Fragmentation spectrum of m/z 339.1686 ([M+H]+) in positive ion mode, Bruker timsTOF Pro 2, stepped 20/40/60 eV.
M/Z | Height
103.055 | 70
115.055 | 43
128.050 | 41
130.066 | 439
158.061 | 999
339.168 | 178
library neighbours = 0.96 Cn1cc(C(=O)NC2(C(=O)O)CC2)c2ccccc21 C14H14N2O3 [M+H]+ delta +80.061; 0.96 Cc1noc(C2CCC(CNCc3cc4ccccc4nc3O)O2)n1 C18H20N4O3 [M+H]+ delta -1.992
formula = C18H21F3N2O
fragments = 158.061 C10H8NO+; 128.050 C9H6N+
groups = tertiary amine, benzene ring, pyridine, pyrrolidine, trifluoromethyl
smiles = CCCC1(C(F)(F)F)CCCN1Cc1cc2ccccc2[nH]c1=O
name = 3-{[2-propyl-2-(trifluoromethyl)pyrrolidin-1-yl]methyl}-1,2-dihydroquinolin-2-one
